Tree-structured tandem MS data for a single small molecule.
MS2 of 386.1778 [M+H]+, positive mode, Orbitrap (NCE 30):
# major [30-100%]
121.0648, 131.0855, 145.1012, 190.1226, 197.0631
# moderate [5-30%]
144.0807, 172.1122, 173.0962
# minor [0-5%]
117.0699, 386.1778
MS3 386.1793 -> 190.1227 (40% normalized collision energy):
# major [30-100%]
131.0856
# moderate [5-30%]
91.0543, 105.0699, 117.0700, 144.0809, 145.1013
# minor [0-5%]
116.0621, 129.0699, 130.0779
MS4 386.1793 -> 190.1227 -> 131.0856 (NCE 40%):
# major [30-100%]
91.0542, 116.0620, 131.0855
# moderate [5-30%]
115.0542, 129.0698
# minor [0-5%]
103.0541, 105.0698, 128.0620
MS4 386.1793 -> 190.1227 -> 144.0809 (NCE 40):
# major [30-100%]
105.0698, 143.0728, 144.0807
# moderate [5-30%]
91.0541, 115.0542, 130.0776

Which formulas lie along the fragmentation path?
C22H28NO3S+ -(C10H12O2S)-> C12H16NO+ -(C2H5NO)-> C10H11+
C22H28NO3S+ -(C10H12O2S)-> C12H16NO+ -(C2H6O)-> C10H10N+
1. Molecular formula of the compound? C22H27NO3S
2. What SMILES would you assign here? CCS(=O)(=O)c1ccc(C(C)NC(=O)C2(c3cccc(C)c3)CCC2)cc1
